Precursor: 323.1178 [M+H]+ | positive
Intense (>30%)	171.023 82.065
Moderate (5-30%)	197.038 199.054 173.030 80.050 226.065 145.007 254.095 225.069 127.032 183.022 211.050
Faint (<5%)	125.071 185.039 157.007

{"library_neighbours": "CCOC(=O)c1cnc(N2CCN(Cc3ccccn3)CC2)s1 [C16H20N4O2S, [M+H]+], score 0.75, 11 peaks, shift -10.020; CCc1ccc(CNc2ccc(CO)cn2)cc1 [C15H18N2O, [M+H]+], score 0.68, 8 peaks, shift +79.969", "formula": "C14H18N4O3S", "fragments": "197.038 C8H9N2O2S+; 171.023 C6H7N2O2S+; 82.065 C5H8N+", "smiles": "CCOC(=O)c1cnc(N2CCN(Cc3ccon3)CC2)s1", "instrument": "Bruker timsTOF Pro 2", "collision_energy": "40 eV", "ccs": "177.4"}
